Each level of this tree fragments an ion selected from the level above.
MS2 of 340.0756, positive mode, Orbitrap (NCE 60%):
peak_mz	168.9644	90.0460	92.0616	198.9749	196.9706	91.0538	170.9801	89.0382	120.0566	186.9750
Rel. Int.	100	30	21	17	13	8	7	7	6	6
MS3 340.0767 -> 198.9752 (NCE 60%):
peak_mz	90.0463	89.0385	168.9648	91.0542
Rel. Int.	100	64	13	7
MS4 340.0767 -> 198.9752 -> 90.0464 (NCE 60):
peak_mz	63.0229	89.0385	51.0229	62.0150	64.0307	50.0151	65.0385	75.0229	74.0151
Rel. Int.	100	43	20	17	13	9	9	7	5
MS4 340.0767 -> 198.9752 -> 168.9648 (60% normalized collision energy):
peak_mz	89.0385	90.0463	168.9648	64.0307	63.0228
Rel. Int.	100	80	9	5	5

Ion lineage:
C13H19BrN5O+ -(C5H11N5)-> C8H8BrO+ -(CH2BrO)-> C7H6+
C13H19BrN5O+ -(C5H11N5)-> C8H8BrO+ -(CH2O)-> C7H6Br+
Ionization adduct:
[M+H]+
Best-fit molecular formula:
C13H18BrN5O
Candidate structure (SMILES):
CCCCn1nnc(NCc2cc(Br)ccc2OC)n1
